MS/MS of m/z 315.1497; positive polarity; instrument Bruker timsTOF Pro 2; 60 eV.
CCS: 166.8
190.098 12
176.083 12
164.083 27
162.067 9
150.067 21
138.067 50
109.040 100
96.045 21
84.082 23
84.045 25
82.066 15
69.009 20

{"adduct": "[M+H]+", "neutral_mass": "314.1413", "formula": "C13H22N4O3S", "smiles": "CCS(=O)(=O)N(C)C1CCN(c2nc(C)cc(=O)[nH]2)CC1", "name": "N-methyl-N-[1-(4-methyl-6-oxo-1,6-dihydropyrimidin-2-yl)piperidin-4-yl]ethane-1-sulfonamide"}
